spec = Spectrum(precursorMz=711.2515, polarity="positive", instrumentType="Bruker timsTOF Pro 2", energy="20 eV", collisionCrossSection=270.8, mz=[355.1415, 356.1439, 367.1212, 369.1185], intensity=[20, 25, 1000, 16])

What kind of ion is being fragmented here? [2M+Na]+. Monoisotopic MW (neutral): 344.1307. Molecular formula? C17H20N4O2S.
